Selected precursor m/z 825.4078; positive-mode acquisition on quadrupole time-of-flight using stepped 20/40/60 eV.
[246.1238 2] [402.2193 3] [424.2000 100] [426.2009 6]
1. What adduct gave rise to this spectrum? [2M+Na]+
2. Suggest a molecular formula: C17H31N5O4S
3. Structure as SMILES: CS(=O)(=O)NC1CCCN(C(=O)NC2CCCN(C(=O)N3CCCC3)C2)C1
